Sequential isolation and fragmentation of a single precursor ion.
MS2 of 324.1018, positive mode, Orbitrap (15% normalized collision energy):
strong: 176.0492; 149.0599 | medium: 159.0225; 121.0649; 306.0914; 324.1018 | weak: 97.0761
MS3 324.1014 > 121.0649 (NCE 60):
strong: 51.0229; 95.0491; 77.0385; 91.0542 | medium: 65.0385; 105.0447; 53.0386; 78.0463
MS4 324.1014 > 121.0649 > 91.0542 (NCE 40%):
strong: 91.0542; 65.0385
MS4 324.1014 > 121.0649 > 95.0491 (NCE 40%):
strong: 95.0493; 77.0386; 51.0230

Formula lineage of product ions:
C14H18N3O4S+ -(C6H9N3O3S)-> C8H9O+ -(CH2O)-> C7H7+
C14H18N3O4S+ -(C6H9N3O3S)-> C8H9O+ -(C2H2)-> C6H7O+
1. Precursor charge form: [M+H]+
2. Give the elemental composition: C14H17N3O4S
3. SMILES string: Cc1cnn(C)c1S(=O)(=O)NCc1ccccc1CC(=O)O
